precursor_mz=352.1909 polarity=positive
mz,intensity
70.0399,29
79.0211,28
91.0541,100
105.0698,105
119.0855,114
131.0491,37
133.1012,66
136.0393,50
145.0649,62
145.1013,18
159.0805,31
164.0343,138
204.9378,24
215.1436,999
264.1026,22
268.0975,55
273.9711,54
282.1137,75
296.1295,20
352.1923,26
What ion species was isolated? [M+H]+. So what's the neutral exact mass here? 351.1834. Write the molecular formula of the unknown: C22H25NO3. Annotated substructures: carboxylic acid, amide, benzene ring. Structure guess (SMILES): CC1(C)CCC(C)(C)c2cc(C(=O)Nc3ccc(C(=O)O)cc3)ccc21. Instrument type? Orbitrap ID-X. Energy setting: NCE 45.
